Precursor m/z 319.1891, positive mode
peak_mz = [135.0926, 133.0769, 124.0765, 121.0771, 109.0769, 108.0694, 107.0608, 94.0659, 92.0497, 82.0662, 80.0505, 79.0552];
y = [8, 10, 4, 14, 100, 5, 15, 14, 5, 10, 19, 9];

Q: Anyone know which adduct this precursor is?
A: [M+H]+
Q: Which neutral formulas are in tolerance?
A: C17H28F2OS (-3.4 ppm), C15H22N6O2 (+4.4 ppm), C12H23F5N4 (-7.7 ppm), C20H22N4 (-8.2 ppm); 22 CHNOPSFCl formulas within 10 ppm
Q: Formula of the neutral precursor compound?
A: C15H22N6O2
Q: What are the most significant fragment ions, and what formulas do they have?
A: 121.0771 C7H9N2+; 109.0769 C6H9N2+; 108.0694 C6H8N2+; 107.0608 C6H7N2+; 94.0659 C6H8N+; 92.0497 C6H6N+; 82.0662 C5H8N+; 80.0505 C5H6N+
Q: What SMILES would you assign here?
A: COC1CN(C(=O)Cn2nc(C)cc2C)CC1c1cn(C)nn1
Q: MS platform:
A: Bruker timsTOF Pro 2
Q: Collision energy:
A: 60 eV
